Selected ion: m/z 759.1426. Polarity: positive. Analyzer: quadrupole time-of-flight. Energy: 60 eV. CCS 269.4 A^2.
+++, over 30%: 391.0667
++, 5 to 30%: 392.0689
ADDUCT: [2M+Na]+
FORMULA: C18H16N4OS2
SMILES: CC1CSc2ccccc2N(C(=O)c2cnc(-c3ncccn3)s2)C1
